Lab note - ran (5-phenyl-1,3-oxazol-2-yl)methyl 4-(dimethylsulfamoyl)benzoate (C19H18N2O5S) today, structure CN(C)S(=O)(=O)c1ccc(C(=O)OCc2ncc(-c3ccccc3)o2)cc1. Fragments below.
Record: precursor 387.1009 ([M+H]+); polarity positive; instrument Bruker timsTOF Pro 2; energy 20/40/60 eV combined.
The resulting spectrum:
158.061 = 864 [C10H8NO+]
105.034 = 90 [C7H5O+]
103.055 = 1000
77.039 = 81 [C6H5+]
Ion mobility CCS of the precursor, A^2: 201.8
